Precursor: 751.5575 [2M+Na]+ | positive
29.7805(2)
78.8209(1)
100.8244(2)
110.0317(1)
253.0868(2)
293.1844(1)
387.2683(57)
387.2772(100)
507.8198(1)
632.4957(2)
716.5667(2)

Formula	C20H36N4O2
Smiles	C1CN(C(=O)C2CCN(C(=O)N(CC)CC)CC2)CCC12CCNCC2
Instrument	Bruker timsTOF Pro 2
Collision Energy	20 eV
Ccs	281.5
